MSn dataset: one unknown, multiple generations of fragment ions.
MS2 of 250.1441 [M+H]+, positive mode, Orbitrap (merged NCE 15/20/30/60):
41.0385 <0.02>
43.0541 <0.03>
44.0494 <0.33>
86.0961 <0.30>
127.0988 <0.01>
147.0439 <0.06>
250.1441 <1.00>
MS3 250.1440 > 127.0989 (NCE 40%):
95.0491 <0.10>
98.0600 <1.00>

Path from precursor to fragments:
C14H20NO3+ -(C7H7O2)-> C7H13NO+
1. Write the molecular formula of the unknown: C14H19NO3
2. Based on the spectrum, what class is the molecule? Organoheterocyclic compounds > Benzopyrans > 1-benzopyrans
3. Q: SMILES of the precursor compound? CCCN1CCOC2c3cc(O)ccc3OCC21
